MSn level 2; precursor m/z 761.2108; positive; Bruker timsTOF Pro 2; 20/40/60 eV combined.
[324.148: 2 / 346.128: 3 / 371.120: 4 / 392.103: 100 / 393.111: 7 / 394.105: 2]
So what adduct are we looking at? [2M+Na]+. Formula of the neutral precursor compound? C17H18F3N3OS. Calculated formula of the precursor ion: C34H36F6N6NaO2S2+.
